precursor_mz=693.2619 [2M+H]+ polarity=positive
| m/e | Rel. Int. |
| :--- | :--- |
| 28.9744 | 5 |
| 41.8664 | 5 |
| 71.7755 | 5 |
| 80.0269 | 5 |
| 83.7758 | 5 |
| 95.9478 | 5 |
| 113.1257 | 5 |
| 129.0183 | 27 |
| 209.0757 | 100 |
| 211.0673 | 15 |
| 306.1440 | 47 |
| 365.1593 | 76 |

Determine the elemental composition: C14H20F2N4O2S
Molecular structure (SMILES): O=C(CNC(=O)Nc1ncc(C2CCCCC2)s1)NCC(F)F
Which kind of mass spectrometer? Bruker timsTOF Pro 2
CE: 60 eV
Collision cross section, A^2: 263.3
